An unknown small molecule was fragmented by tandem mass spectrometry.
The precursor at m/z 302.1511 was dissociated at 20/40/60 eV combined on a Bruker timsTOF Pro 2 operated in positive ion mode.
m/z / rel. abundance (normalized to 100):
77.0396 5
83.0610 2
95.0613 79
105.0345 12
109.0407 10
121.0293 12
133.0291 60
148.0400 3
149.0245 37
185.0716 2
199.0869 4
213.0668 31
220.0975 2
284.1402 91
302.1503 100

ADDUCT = [M+H]+
NEUTRAL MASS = 301.1426
PRECURSOR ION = C16H20N3O3+
FRAGMENTS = 284.1402 C16H18N3O2+; 133.0291 C8H5O2+; 95.0613 C5H7N2+
NEUTRAL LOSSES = H2O (water) to 284.1402
DIAGNOSTIC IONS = 105.0345 = benzoyl; 77.0396 = phenyl
FORMULA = C16H19N3O3
RDBE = 9
GROUPS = carboxylic acid; amide; benzene ring; pyrazole
SMILES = n1cc(CN(C(=O)c2cccc(C(=O)O)c2)C(C)C)cn1C
